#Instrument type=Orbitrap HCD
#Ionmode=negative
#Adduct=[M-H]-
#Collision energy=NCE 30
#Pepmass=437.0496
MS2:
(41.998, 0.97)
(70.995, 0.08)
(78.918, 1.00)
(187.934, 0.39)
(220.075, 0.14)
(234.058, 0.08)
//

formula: C22H19BrN2O3
smiles: COc1ccc(C(CNC(=O)c2ccc(Br)o2)c2c[nH]c3ccccc23)cc1
